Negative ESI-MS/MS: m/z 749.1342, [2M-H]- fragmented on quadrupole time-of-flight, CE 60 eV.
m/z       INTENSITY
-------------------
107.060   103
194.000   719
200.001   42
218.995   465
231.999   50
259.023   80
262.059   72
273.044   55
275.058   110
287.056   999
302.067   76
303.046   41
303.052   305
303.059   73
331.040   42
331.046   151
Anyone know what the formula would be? C14H13ClF3N5O2. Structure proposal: c1c(Cl)ccc(-n2nnnc2CN2CCCC2C(=O)O)c1C(F)(F)F.
